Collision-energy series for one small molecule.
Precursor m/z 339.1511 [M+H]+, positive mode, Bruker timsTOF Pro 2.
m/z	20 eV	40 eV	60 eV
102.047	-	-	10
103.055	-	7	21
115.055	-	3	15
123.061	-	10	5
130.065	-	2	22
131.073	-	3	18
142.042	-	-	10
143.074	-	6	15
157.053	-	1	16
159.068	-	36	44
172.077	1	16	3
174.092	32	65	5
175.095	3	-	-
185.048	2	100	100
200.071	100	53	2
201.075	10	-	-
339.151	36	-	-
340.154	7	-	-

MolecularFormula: C20H19FN2O2
SMILES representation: COc1ccccc1-c1c[nH]cc1C(=O)NCCc1cccc(F)c1
